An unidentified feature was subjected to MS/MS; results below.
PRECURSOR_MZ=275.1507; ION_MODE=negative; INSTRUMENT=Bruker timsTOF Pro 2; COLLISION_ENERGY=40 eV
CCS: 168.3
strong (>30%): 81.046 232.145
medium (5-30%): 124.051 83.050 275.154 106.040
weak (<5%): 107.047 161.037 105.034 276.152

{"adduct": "[M-H]-", "neutral_mass": "276.1586", "precursor_ion": "C14H19N4O2-", "fragments": "232.145 C13H18N3O-; 124.051 C5H6N3O-; 106.040 C5H4N3-; 83.050 C5H7O-; 81.046 C4H5N2-", "neutral_losses": "CHNO (isocyanic acid) to 232.145", "formula": "C14H20N4O2", "rdbe": "7", "groups": "amide, secondary amine, piperidine", "smiles": "NC(=O)c1cc(NC(=O)C2CCCNC2C2CC2)c[nH]1"}
